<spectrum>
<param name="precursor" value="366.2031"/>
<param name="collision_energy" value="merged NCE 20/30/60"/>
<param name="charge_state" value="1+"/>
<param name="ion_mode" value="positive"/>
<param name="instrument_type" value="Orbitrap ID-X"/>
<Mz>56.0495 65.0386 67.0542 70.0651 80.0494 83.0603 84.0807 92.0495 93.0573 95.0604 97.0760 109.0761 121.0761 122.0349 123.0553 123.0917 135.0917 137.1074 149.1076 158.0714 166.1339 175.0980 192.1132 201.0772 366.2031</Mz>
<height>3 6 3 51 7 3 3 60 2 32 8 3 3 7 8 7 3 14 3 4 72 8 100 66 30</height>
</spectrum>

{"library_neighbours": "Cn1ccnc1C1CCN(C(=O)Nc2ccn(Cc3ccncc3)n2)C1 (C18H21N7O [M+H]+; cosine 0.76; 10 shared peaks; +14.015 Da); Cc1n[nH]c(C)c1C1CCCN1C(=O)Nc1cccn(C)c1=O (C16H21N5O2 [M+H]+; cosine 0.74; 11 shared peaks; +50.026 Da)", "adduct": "[M+H]+", "formula": "C19H23N7O", "groups": "urea; pyridine; piperidine; pyrazole", "smiles": "Cn1nccc1C1CCCN(C(=O)Nc2ccn(Cc3ccncc3)n2)C1"}
